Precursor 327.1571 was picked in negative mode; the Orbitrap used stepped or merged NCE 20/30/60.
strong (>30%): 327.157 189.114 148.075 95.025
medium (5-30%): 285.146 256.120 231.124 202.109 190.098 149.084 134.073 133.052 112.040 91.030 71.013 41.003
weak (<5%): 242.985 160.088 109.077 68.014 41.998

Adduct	[M-H]-
Formula	C16H20N6O2
Smiles	CC(=O)N1CC(C(=O)Nc2cc(C(C)C)nn2-c2ncccn2)C1
Name	1-acetyl-N-[3-(propan-2-yl)-1-(pyrimidin-2-yl)-1H-pyrazol-5-yl]azetidine-3-carboxamide
